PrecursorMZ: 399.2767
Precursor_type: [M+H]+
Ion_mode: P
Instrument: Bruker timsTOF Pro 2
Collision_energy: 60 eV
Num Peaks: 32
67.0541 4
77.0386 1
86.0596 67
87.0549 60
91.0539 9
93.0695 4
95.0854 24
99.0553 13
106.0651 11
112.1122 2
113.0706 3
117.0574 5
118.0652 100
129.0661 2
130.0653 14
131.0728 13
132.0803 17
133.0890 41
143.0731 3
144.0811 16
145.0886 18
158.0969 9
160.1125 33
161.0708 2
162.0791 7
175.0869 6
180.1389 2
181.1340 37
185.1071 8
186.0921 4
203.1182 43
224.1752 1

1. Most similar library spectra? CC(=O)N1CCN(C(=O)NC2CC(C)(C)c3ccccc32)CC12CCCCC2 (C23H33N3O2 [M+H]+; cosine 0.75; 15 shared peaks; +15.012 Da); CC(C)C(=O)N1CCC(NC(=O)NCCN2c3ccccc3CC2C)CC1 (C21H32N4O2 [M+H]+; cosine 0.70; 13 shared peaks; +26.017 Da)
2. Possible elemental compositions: C21H39N2O3P (-1.0 ppm), C17H36F2N4O4 (-2.6 ppm), C23H34N4O2 (+3.1 ppm), C20H38ClF3N2 (+4.7 ppm); 39 CHNOPSFCl formulas within 10 ppm
3. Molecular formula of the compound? C23H34N4O2
4. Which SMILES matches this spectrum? CC(=O)N1CCN(C(=O)NCCN2c3ccccc3CC2C)CC12CCCCC2
5. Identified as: 1-acetyl-N-[2-(2-methyl-2,3-dihydro-1H-indol-1-yl)ethyl]-1,4-diazaspiro[5.5]undecane-4-carboxamide
